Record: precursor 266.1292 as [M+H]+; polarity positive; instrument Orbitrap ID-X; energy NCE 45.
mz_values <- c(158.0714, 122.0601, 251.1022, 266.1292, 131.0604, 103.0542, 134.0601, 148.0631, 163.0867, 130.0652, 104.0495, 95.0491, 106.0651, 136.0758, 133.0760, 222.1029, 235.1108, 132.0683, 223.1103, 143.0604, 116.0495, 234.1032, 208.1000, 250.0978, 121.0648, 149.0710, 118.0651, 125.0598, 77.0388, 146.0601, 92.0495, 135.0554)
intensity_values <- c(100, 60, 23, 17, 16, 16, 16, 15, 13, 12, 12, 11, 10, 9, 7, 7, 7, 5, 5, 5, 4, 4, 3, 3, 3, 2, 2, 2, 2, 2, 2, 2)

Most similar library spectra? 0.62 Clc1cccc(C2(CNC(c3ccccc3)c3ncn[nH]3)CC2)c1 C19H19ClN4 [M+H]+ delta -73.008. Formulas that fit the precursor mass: C8H17ClFN7 (+0.5 ppm), C16H15N3O (+1.6 ppm), C8H16F5N3O (+2.2 ppm), C13H16FN3O2 (-2.8 ppm), C8H19N5O3S (+4.0 ppm); 6 CHNOPSFCl formulas within 5 ppm. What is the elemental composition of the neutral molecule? C16H15N3O. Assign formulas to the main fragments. 158.0714 C9H8N3+, 122.0601 C7H8NO+, 106.0651 C7H8N+, 104.0495 C7H6N+, 95.0491 C6H7O+. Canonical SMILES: COc1ccc(Nc2ccn(-c3ccccc3)n2)cc1.
